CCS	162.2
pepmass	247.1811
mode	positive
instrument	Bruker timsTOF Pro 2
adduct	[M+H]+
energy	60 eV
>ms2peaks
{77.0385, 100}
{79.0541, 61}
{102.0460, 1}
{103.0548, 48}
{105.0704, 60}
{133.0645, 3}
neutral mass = 246.1732
candidate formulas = C12H23FN2O2 (-2.2 ppm), C15H22N2O (+2.5 ppm), C13H27O2P (-4.2 ppm), C14H27ClO (-5.0 ppm), C8H19FN8 (+8.7 ppm)
formula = C15H22N2O
fragments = 133.0645 C9H9O+, 105.0704 C8H9+, 103.0548 C8H7+, 79.0541 C6H7+, 77.0385 C6H5+
diagnostic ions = 77.0385 = phenyl
smiles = Cc1cc(C)cc(C(=O)N2CCC(CN)CC2)c1
